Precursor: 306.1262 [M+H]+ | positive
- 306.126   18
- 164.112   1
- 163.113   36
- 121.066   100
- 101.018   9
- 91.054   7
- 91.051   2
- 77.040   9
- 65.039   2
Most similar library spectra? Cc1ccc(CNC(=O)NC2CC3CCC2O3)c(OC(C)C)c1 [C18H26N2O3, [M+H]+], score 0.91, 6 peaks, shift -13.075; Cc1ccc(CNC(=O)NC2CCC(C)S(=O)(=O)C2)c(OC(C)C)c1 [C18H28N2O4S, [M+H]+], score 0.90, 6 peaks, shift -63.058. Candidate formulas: C15H19N3O2S (-2.9 ppm), C11H22ClF2NO4 (-5.3 ppm), C8H13F2N9O2 (+9.5 ppm); 40 CHNOPSFCl formulas within 10 ppm. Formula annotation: C15H19N3O2S. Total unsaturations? 8. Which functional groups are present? amide; benzene ring. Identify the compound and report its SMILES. C(C)COc1ccc(CNC(=O)c2snnc2C)c(C)c1. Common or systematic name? 4-methyl-N-[(2-methyl-4-propoxyphenyl)methyl]-1,2,3-thiadiazole-5-carboxamide. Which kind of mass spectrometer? Bruker timsTOF Pro 2. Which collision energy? 20/40/60 eV combined. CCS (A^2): 181.3.
